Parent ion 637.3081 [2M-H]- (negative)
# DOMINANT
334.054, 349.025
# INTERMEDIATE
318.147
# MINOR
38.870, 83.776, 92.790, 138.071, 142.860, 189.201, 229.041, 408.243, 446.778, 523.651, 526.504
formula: C18H22FNO3
groups: carboxylic acid; amide; benzene ring; piperidine; aryl fluoride
smiles: O=C(O)CCC1CCCCN1C(=O)C1CC1c1ccc(F)cc1
name: 3-{1-[2-(4-fluorophenyl)cyclopropanecarbonyl]piperidin-2-yl}propanoic acid
instrument: Bruker timsTOF Pro 2
collision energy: 20/40/60 eV combined
ccs: 237.9
